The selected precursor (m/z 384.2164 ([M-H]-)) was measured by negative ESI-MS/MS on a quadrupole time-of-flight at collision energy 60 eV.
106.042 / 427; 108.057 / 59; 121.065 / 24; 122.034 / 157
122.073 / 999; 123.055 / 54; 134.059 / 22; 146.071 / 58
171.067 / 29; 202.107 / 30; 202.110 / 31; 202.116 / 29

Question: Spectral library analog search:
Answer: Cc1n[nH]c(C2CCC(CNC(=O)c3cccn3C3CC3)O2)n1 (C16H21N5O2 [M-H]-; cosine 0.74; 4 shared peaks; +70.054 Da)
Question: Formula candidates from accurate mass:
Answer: C19H27N7O2 (+2.7 ppm), C18H37ClFNO2S (+5.0 ppm), C17H37FNO3PS (+5.4 ppm), C13H32FN7O3S (-9.0 ppm); 46 CHNOPSFCl formulas within 10 ppm
Question: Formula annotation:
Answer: C19H27N7O2
Question: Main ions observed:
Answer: 123.055 C6H7N2O-; 122.073 C6H8N3-; 122.034 C5H4N3O-; 108.057 C5H6N3-; 106.042 C5H4N3-
Question: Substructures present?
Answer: amide, secondary amine, pyrazole, pyrimidine
Question: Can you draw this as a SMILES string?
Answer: Cc1cc(C)nc(-n2nc(C)cc2NC(=O)CNC2CCCCC2C(N)=O)n1
